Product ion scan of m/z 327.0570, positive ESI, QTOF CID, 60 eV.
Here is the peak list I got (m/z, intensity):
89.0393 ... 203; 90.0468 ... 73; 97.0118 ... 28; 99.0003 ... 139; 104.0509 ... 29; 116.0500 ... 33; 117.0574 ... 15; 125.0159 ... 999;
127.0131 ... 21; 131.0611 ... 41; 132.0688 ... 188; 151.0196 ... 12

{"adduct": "[M+H]+", "formula": "C14H15ClN2O3S", "groups": "sulfone, benzene ring, aryl chloride", "smiles": "O=S1(=O)CCCC(c2nc(Cc3ccccc3Cl)no2)C1"}
